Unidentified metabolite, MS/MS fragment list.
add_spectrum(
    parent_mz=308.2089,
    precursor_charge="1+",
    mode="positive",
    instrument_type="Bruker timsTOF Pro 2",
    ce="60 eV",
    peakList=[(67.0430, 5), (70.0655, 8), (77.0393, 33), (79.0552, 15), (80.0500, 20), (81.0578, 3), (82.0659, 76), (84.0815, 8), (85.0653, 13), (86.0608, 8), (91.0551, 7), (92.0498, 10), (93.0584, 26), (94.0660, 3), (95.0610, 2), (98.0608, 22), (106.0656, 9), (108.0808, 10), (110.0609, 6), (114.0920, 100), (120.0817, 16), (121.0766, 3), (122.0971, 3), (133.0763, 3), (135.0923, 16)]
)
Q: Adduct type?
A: [M+H]+
Q: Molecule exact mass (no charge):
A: 307.2008
Q: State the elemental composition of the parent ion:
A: C15H26N5O2+
Q: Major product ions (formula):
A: 135.0923 C8H11N2+, 120.0817 C8H10N+, 114.0920 C6H12NO+, 98.0608 C5H8NO+, 93.0584 C6H7N+, 82.0659 C5H8N+, 80.0500 C5H6N+, 77.0393 C6H5+
Q: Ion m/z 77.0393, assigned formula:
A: C6H5+
Q: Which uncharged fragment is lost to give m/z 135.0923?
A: C7H15N3O2
Q: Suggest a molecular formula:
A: C15H25N5O2
Q: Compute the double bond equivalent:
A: 6
Q: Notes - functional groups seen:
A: amide; methoxy; tertiary amine; pyrrolidine
Q: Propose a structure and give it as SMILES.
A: CNC(=O)C1(COC)CCCN1Cc1cn(CC2CC2)nn1
